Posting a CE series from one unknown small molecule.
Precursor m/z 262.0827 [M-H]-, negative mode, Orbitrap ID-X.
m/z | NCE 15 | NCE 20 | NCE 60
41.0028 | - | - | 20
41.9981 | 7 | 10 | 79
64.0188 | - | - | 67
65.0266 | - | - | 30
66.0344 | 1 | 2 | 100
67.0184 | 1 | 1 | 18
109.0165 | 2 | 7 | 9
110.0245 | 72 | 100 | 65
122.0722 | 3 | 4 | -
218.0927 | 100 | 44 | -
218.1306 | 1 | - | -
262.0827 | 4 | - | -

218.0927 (C11H12N3O2-) rules the low-energy spectrum, and 66.0344 (C4H4N-) rules the high-energy one.
fragments	218.0927 C11H12N3O2-, 110.0245 C5H4NO2-, 67.0184 C4H3O-, 66.0344 C4H4N-, 65.0266 C4H3N-, 64.0188 C4H2N-, 41.9981 CNO-, 41.0028 C2HO-
formula	C12H13N3O4
smiles	Cc1c(CNC(=O)c2ccc(C(=O)O)o2)cnn1C
